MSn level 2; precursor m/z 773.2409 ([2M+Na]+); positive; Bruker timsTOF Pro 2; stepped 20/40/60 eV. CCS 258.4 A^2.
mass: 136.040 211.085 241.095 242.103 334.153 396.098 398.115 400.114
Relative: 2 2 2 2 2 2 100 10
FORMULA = C18H21N3O4S
SMILES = COc1ncccc1C(=O)N1CCCC(S(=O)(=O)Nc2ccccc2)C1
NAME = 1-(2-methoxypyridine-3-carbonyl)-N-phenylpiperidine-3-sulfonamide
